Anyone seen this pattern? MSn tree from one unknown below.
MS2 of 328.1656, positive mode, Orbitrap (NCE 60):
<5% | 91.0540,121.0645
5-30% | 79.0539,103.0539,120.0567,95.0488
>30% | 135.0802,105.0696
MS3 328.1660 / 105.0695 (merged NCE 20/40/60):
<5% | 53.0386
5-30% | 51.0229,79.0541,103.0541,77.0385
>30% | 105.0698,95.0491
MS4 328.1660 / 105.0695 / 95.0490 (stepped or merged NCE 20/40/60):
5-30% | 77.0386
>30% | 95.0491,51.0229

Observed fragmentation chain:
C18H22N3O3+, minus C10H13N3O3 gives C8H9+
How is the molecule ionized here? [M+H]+
What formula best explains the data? C18H21N3O3
What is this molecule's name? 5-[2-(2-methoxyphenyl)propyl]-3-(2-propyl-1,3-oxazol-4-yl)-1,2,4-oxadiazole
What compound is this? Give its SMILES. o1cc(-c2noc(CC(C)c3ccccc3OC)n2)nc1CCC
